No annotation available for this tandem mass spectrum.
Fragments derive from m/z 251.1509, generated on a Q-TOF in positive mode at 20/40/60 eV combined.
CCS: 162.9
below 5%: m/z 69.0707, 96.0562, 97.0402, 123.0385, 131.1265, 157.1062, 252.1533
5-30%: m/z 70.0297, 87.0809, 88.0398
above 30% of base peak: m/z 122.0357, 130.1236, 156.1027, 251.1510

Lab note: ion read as [M+H]+, so M = 251.1509 - 1.0073 = 250.1436 Da.
Searched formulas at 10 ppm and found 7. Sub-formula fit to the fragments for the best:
C9H19FN4O3 -2.0 ppm, 94%
C12H18N4O2 +2.6 ppm, 95%
C10H23N2O3P -4.0 ppm, 94%
Rather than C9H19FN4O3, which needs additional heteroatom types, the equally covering C12H18N4O2 is selected (+2.6 ppm, RDBE 6).
The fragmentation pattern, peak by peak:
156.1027 C8H14NO2+, loss of C4H5N3
130.1236 C7H16NO+, loss of C5H3N3O
122.0357 C5H4N3O+, loss of C7H15NO
97.0402 C4H5N2O+, loss of C8H14N2O
88.0398 C3H6NO2+, loss of C9H13N3
87.0809 C5H11O+, loss of C7H8N4O
70.0297 C3H4NO+, loss of C9H15N3O
Taken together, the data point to CC1N(C(=O)Nc2ccnnc2)CCOC1(C)C (C12H18N4O2).
